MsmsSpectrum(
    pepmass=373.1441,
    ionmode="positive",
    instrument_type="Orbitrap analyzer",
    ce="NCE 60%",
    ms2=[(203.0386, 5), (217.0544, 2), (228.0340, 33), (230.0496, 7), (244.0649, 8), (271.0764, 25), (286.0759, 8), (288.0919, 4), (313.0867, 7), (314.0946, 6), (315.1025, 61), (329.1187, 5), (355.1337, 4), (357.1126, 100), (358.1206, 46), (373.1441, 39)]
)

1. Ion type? [M+H]+
2. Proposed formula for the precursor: C17H21N6O2S+
3. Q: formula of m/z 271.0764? C12H11N6S+
4. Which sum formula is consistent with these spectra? C17H20N6O2S
5. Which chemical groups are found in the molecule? alcohol; aniline nitrogen; morpholine; thiophene; pyrimidine
6. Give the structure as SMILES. CC(C)(O)c1cc2nc(-c3cnc(N)nc3)nc(N3CCOCC3)c2s1
